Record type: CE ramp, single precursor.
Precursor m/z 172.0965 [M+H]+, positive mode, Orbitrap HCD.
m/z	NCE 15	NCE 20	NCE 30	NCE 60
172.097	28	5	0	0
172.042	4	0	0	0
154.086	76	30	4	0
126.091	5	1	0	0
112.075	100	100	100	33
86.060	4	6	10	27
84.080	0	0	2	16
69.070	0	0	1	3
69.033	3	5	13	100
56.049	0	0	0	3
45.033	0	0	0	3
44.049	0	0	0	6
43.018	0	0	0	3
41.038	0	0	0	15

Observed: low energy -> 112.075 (C6H10NO+) base peak; high energy -> 69.033 (C4H5O+) base peak.
Fragments	154.086 C8H12NO2+, 112.075 C6H10NO+, 86.060 C4H8NO+, 84.080 C5H10N+, 69.033 C4H5O+, 41.038 C3H5+
Formula	C8H13NO3
Smiles	CC(CC(=O)O)N1CCCC1=O
